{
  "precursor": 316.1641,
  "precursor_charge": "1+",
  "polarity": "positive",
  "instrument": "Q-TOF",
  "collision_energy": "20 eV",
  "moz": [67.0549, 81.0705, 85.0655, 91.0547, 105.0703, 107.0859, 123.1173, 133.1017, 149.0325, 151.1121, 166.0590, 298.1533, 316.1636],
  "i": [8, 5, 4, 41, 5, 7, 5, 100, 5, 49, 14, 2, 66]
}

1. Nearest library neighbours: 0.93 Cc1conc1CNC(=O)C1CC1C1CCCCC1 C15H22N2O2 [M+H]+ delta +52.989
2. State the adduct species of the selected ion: [M+H]+
3. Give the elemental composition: C15H20F3N3O
4. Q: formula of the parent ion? C15H21F3N3O+
5. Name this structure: 2-cyclohexyl-N-{[4-(trifluoromethyl)-1H-imidazol-2-yl]methyl}cyclopropane-1-carboxamide
6. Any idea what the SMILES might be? C1CCC(C2CC2C(=O)NCc2ncc(C(F)(F)F)[nH]2)CC1
